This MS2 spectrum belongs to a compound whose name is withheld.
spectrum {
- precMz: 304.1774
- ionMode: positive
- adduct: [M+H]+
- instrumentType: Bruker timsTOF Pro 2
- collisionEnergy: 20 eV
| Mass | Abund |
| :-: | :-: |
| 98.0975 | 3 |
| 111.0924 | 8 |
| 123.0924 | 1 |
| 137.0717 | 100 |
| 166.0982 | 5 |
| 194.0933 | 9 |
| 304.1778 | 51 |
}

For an [M+H]+ ion, the uncharged species has mass 304.1774 - 1.0073 = 303.1701 Da.
Entry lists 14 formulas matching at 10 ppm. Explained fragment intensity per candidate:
C12H22FN5O3 -1.8 ppm, 100%
C15H21N5O2 +2.0 ppm, 100%
C10H22ClN9 +4.8 ppm, 100%
Spectrum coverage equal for C15H21N5O2 and C10H22ClN9. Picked C15H21N5O2, +2.0 ppm, RDBE 8.
Main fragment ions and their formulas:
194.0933 C9H12N3O2+, loss of C6H10N2
166.0982 C8H12N3O+, loss of C7H10N2O
137.0717 C7H9N2O+, loss of C8H13N3O
111.0924 C6H11N2+, loss of C9H11N3O2
98.0975 C6H12N+, loss of C9H10N4O2
Structural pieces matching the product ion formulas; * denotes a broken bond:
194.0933 *C(=O)N1CCCCCC1c1ncon1
166.0982 *N1CCCCCC1c1ncon1
137.0717 *C(=O)c1c(C)nn(C)c1C
111.0924 *c1c(C)nn(C)c1C
Conclusion: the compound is Cc1nn(C)c(C)c1C(=O)N1CCCCCC1c1ncon1, formula C15H21N5O2.
